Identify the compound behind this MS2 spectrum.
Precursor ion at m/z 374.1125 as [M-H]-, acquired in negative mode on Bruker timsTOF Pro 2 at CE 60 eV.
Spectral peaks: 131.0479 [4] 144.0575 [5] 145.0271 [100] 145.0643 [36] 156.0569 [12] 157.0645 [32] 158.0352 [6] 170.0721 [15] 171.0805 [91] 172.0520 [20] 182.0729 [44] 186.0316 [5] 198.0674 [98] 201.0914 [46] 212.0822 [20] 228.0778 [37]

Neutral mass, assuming [M-H]-: 374.1125 + 1.0073 = 375.1198 Da.
Considering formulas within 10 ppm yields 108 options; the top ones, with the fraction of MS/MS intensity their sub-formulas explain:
C19H16F3N3O2 +0.8 ppm, 100%
C12H16F3N9S -1.0 ppm, 100%
C17H13N9O2 +1.5 ppm, 100%
C14H14FN9O3 -1.6 ppm, 100%
The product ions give C19H16F3N3O2 and C17H13N9O2 the same support; formula: C19H16F3N3O2 (+0.8 ppm, RDBE 12).
Fragment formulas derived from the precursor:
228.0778 C12H10N3O2-, loss of C7H5F3
212.0822 C12H10N3O-, loss of C7H5F3O
198.0674 C11H8N3O-, loss of C8H7F3O
182.0729 C11H8N3-, loss of C8H7F3O2
145.0271 C7H4F3-, loss of C12H11N3O2
Substructures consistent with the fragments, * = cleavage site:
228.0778 *C(=O)Nc1ccc2[nH]c(C3CCCO3)nc2c1
145.0271 *c1ccccc1C(F)(F)F
The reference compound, O=C(Nc1ccc2[nH]c(C3CCCO3)nc2c1)c1ccccc1C(F)(F)F, has the formula C19H16F3N3O2.
